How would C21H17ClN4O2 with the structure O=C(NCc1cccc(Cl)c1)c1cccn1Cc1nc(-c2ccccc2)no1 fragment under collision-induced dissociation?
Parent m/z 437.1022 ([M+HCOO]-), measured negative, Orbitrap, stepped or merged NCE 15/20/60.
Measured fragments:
S [> 30 %]: 41.9980 [CNO-] 391.0962 [C21H16ClN4O2-]
M [5–30 %]: 44.9977 66.0342 [C4H4N-] 110.0240 111.0274 121.0400 [C6H5N2O-] 233.0475 244.1151
